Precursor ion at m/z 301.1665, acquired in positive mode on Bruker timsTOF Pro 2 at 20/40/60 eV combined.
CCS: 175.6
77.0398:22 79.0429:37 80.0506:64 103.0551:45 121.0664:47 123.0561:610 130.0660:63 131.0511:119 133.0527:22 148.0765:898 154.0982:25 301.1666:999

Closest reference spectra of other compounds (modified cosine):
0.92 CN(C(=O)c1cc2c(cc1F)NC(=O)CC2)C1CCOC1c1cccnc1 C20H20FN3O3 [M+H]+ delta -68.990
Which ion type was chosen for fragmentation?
[M+H]+
Monoisotopic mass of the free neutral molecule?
300.1586
What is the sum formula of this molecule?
C16H20N4O2
Hydrogen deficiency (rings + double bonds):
9
2D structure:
Cc1nn(C)cc1C(=O)N(C)C1CCOC1c1cccnc1
